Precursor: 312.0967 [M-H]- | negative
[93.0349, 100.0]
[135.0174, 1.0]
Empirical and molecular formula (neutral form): C14H14F3N3O2. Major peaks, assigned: 93.0349 C6H5O-. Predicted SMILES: O=C(Cn1ccc(C(F)(F)F)n1)NCCOc1ccccc1. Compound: N-(2-phenoxyethyl)-2-[3-(trifluoromethyl)-1H-pyrazol-1-yl]acetamide. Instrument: Bruker timsTOF Pro 2. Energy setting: stepped 20/40/60 eV. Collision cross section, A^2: 172.1.
